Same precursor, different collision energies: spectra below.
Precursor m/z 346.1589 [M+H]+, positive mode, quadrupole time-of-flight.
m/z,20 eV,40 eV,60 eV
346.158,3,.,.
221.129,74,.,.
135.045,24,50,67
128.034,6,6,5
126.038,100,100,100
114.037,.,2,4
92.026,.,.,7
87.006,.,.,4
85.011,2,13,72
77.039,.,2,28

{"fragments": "221.129 C12H17N2O2+, 135.045 C8H7O2+, 126.038 C6H8NS+, 77.039 C6H5+", "formula": "C18H23N3O2S", "smiles": "COc1ccccc1C(=O)N1CCN(Cc2sc(C)nc2C)CC1"}
